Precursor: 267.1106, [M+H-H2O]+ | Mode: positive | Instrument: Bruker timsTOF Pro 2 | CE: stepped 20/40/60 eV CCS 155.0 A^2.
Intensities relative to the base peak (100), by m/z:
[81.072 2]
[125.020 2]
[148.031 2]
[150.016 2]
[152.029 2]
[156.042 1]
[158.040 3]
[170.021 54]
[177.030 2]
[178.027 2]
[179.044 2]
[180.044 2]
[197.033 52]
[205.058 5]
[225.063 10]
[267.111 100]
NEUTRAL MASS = 284.1136
FORMULA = C14H15F3N2O
RDBE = 7
SMILES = c1(C#N)ccc(C(F)(F)F)c(N2CCC(C)C(O)C2)c1
